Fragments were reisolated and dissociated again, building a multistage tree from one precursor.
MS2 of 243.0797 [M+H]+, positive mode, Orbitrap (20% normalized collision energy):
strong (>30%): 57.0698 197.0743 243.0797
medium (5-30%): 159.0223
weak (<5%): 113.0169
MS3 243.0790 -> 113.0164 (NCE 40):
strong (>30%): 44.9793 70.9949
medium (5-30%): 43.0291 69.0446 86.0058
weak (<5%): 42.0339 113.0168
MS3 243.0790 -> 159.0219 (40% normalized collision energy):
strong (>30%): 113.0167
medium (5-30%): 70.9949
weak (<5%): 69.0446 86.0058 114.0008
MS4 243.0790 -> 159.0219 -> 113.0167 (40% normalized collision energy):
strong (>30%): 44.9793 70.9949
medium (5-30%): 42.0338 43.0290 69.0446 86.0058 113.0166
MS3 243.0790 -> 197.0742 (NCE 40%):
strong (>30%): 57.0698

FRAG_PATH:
C10H15N2O3S+ -(C6H10O3)-> C4H5N2S+
C10H15N2O3S+ -(C5H8O)-> C5H7N2O2S+ -(CH2O2)-> C4H5N2S+
C10H15N2O3S+ -(CH2O2)-> C9H13N2OS+
- Top-ranked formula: C10H14N2O3S
- Structural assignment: CC(C)(C)C(=O)Nc1nc(CC(=O)O)cs1
